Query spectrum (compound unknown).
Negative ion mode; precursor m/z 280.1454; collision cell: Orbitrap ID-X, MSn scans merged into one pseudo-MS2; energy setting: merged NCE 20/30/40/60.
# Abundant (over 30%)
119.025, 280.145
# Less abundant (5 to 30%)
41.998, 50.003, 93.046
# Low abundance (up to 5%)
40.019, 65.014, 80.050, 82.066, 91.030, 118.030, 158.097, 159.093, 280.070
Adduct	[M-H]-
Formula	C17H19N3O
Smiles	O=C(Nc1ccncc1)N1CCCCC1c1ccccc1
